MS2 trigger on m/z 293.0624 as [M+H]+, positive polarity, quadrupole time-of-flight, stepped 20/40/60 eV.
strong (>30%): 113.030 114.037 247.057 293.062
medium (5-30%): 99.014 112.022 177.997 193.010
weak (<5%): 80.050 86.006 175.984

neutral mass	292.0551
formula	C10H16N2O4S2
rdbe	4
groups	carboxylic acid, sulfonamide, thiazole
smiles	CCc1ncc(S(=O)(=O)NC(C(=O)O)C(C)C)s1
